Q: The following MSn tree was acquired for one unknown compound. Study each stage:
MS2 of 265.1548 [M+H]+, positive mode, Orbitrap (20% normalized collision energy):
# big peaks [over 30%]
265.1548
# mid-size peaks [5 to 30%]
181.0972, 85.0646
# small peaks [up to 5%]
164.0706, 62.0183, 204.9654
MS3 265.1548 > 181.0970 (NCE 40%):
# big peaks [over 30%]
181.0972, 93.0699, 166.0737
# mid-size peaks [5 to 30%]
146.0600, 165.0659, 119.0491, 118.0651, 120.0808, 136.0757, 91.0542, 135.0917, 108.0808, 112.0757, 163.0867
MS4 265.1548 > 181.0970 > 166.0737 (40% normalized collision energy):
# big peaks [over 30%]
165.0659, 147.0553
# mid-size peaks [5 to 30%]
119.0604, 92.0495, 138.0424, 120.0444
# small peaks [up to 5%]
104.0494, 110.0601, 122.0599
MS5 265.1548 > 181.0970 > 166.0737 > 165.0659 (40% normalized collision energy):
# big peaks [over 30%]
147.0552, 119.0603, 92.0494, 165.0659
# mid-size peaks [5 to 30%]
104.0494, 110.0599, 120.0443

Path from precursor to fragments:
C14H21N2O3+ -(C5H8O)-> C9H13N2O2+ -(CH3)-> C8H10N2O2+ -(H)-> C8H9N2O2+
Formula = C14H20N2O3
Smiles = CC(C)c1cc(C(=O)NC2(C)CCOC2)cc(=O)[nH]1
